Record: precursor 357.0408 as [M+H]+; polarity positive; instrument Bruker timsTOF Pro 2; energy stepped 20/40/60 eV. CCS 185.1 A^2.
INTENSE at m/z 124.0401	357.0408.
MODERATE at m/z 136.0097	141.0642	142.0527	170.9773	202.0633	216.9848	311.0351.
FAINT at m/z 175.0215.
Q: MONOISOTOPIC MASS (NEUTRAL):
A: 356.0331
Q: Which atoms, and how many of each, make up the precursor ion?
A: C15H15Cl2N2O4+
Q: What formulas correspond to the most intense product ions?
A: 311.0351 C14H13Cl2N2O2+, 170.9773 C8H5Cl2+, 136.0097 C8H5Cl+, 124.0401 C6H6NO2+
Q: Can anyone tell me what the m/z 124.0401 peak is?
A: C6H6NO2+
Q: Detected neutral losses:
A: CH2O2 (formic acid (or H2O + CO)) to 311.0351
Q: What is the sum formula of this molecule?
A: C15H14Cl2N2O4
Q: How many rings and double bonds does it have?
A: 9
Q: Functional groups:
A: carboxylic acid, amide, benzene ring, aryl chloride
Q: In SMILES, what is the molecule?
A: Cc1noc(C)c1C(=O)NC(C)(C(=O)O)c1ccc(Cl)c(Cl)c1
